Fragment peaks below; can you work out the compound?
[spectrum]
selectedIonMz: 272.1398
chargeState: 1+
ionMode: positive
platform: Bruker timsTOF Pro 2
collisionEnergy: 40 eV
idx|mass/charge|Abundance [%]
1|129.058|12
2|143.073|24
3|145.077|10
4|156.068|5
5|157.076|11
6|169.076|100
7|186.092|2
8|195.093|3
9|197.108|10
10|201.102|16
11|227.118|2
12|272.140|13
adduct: [M+H]+
formula: C15H17N3O2
smiles: C(N)(=O)C1CC(OC)CN1c1ccnc2ccccc12
